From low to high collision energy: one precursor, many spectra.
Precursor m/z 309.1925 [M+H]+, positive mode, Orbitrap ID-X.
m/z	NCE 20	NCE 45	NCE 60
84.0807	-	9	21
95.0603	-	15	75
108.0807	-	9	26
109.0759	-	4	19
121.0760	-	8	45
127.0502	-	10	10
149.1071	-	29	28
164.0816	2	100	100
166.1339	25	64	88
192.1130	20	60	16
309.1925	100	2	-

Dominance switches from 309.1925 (C15H25N4O3+) to 164.0816 (C8H10N3O+) across the collision energy range.
Interpreted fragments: 192.1130 C10H14N3O+; 166.1339 C9H16N3+; 164.0816 C8H10N3O+; 149.1071 C9H13N2+; 127.0502 C5H7N2O2+; 121.0760 C7H9N2+; 109.0759 C6H9N2+; 108.0807 C7H10N+. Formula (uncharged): C15H24N4O3. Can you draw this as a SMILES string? Cn1cncc1C1CCN(C(=O)NCC2COCCO2)CC1.
